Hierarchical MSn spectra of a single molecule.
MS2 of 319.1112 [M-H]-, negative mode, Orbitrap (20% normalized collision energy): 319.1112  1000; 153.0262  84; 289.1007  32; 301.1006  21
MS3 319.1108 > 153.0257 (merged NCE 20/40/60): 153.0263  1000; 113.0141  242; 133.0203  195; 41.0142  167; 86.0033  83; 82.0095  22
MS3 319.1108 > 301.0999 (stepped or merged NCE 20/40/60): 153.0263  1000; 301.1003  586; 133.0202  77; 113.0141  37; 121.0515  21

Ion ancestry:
C14H13F2N6O- -(H2O)-> C14H11F2N6-
Candidate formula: C14H14F2N6O
Enter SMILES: Cn1ncc2c(NCCO)nc(Nc3ccc(F)c(F)c3)nc21
